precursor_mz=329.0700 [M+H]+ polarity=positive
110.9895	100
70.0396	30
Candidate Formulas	C15H12N4O3S (-0.9 ppm), C15H9F5N2O (-2.4 ppm), C16H13N2O4P (+4.4 ppm); 47 CHNOPSFCl formulas within 5 ppm
Formula	C15H12N4O3S
Precursor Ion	C15H13N4O3S+
Fragments	110.9895 C5H3OS+; 70.0396 C2H4N3+
Smiles	COc1cc(C=Nn2cnnc2)ccc1OC(=O)c1cccs1
Instrument	Orbitrap ID-X
Collision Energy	NCE 60%
